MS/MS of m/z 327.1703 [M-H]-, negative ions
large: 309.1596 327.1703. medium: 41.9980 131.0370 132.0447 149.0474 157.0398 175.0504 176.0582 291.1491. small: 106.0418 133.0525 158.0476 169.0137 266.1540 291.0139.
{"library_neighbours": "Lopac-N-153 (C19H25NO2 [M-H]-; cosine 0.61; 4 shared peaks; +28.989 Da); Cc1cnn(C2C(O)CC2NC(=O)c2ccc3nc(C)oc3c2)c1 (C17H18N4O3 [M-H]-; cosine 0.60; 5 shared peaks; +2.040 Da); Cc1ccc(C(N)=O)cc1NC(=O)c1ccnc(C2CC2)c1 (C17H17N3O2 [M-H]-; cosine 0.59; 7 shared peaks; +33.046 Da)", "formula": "C19H24N2O3", "fragments": "309.1596 C19H21N2O2-, 176.0582 C9H8N2O2-, 175.0504 C9H7N2O2-, 157.0398 C9H5N2O-, 41.9980 CNO-", "diagnostic_ions": "41.9980 = cyanate", "rdbe": "9", "class": "Benzoic acids and derivatives", "groups": "amide, phenol, alcohol, secondary amine, benzene ring", "smiles": "CC(CCc1ccccc1)NCC(O)c1ccc(O)c(C(N)=O)c1", "name": "labetalol", "instrument": "Orbitrap ID-X", "collision_energy": "merged NCE 20/30/60"}
